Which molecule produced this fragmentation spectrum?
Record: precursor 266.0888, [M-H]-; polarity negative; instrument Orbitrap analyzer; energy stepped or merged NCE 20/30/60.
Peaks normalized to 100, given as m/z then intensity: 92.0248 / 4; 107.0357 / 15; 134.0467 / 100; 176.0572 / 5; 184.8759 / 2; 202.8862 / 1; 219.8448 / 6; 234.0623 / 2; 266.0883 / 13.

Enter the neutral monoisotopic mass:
267.0968
Suggest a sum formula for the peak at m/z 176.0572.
C7H6N5O-
Assigned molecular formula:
C10H13N5O4
Based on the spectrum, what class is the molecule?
Purine nucleosides
Biosynthetic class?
Carbohydrates / Nucleosides / Purine nucleos(t)ides
2D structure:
Nc1ncnc2c1ncn2C1OC(CO)C(O)C1O
Taxa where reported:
Crocus sativus, Ophiocordyceps sinensis, Panax ginseng, among others
